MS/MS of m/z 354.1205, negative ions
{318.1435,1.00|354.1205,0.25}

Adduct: [M+Cl]-
Formula: C14H20F3N3O2
Fragments: 318.1435 C14H19F3N3O2-
Neutral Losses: ClH (hydrogen chloride) to 318.1435
Smiles: CC1(C)CC(NC(=O)Cn2ccc(C(F)(F)F)n2)C(C)(C)O1
Instrument: Orbitrap ID-X
Collision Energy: NCE 20
